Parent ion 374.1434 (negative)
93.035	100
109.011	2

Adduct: [M-H]-
Neutral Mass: 375.1504
Formula: C20H25NO4S
Fragments: 93.035 C6H5O-
Smiles: c1cccc(OCC2CN(Cc3cc(C(=O)O)sc3C)CC(C)(C)O2)c1
Name: 4-{[2,2-dimethyl-6-(phenoxymethyl)morpholin-4-yl]methyl}-5-methylthiophene-2-carboxylic acid
Instrument: Bruker timsTOF Pro 2
Collision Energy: 60 eV
Ccs: 197.5
